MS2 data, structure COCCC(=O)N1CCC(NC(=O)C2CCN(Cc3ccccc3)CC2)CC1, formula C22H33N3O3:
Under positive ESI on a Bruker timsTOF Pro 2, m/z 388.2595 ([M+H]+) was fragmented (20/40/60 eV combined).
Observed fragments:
> [388.261 100] "C22H34N3O3+"
> [202.123 50] "C13H16NO+"
> [174.128 7] "C12H16N+"
> [91.055 73] "C7H7+"
> [84.082 3] "C5H10N+"
